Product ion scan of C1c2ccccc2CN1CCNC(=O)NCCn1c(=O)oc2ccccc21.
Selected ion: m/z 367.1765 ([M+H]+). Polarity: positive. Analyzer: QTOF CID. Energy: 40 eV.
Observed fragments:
mz,intensity
105.0704,100
189.1028,75
146.0968,68
248.1036,49
162.0554,48
163.1235,12
120.0814,6
118.0661,6
91.0548,5
77.0394,3
117.0582,3
205.0610,2
